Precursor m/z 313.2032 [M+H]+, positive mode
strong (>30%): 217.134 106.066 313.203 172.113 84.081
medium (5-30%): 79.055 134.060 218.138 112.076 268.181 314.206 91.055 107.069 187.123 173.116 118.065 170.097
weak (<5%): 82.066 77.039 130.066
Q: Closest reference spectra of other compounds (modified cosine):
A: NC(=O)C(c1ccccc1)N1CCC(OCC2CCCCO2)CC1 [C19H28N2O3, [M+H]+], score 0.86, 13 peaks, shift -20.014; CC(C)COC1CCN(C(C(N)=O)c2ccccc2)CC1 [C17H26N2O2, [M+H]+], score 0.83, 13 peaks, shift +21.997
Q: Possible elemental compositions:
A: C18H24N4O (+2.9 ppm), C17H29ClN2O (-2.9 ppm), C13H30FN2O3P (-6.0 ppm), C17H28O5 (+7.2 ppm); 19 CHNOPSFCl formulas within 10 ppm
Q: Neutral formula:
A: C18H24N4O
Q: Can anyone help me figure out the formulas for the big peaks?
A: 268.181 C17H22N3+, 217.134 C13H17N2O+, 172.113 C12H14N+, 134.060 C8H8NO+, 112.076 C6H10NO+, 106.066 C7H8N+, 84.081 C5H10N+, 79.055 C6H7+
Q: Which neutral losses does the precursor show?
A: CH3NO (formamide (or NH3 + CO)) to 268.181
Q: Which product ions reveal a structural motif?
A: 91.055 = benzyl/tropylium
Q: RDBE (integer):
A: 9
Q: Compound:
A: 2-{2-[(3,5-dimethyl-1H-pyrazol-1-yl)methyl]pyrrolidin-1-yl}-2-phenylacetamide
Q: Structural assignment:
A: Cc1cc(C)n(CC2CCCN2C(C(N)=O)c2ccccc2)n1
Q: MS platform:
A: Bruker timsTOF Pro 2
Q: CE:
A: 20/40/60 eV combined
Q: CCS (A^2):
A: 170.8
